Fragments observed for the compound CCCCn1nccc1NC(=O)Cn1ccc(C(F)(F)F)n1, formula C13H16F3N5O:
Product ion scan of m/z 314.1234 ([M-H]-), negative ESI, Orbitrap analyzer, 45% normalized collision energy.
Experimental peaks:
strong (>30%): 129.0265 135.0170
medium (5-30%): 68.9952 175.0118
weak (<5%): 82.0094 82.0406 89.0139 109.0202 149.0326
